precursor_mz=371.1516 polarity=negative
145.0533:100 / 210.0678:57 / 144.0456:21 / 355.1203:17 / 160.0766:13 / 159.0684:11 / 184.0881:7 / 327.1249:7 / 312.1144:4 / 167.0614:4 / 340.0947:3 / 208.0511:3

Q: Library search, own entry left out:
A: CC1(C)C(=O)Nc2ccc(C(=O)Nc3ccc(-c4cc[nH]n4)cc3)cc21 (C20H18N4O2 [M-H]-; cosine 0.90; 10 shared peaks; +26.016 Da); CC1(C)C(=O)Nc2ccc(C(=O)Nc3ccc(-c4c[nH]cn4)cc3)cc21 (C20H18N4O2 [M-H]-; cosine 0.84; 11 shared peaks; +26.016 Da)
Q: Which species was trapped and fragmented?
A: [M-H]-
Q: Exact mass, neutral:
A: 372.1586
Q: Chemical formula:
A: C22H20N4O2
Q: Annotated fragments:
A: 355.1203 C21H15N4O2-, 210.0678 C12H8N3O-, 184.0881 C11H10N3-, 160.0766 C10H10NO-, 144.0456 C9H6NO-
Q: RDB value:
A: 15
Q: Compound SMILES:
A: CC1(C)C(=O)Nc2ccc(C(=O)Nc3ccc(Nc4ccncc4)cc3)cc21
Q: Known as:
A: 3,3-dimethyl-2-oxo-N-{4-[(pyridin-4-yl)amino]phenyl}-2,3-dihydro-1H-indole-5-carboxamide
Q: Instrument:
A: Bruker timsTOF Pro 2
Q: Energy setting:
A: 60 eV
Q: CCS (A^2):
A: 207.2
